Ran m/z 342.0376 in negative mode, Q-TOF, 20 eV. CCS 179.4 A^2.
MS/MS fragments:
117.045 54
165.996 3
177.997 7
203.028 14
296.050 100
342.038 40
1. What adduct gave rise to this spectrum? [M-H]-
2. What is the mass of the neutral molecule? 343.0449
3. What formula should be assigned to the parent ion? C16H12N3O2S2-
4. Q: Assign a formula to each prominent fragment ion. 296.050 C15H10N3O2S-, 203.028 C10H7N2OS-, 177.997 C8H4NO2S-, 117.045 C7H5N2-
5. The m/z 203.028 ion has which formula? C10H7N2OS-
6. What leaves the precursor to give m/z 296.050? CH2S
7. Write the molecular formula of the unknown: C16H13N3O2S2
8. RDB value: 12
9. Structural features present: amide; nitrile; thioether; benzene ring; thiophene
10. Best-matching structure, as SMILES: N#Cc1ccc(NC(=O)C2CSCN2C(=O)c2ccsc2)cc1
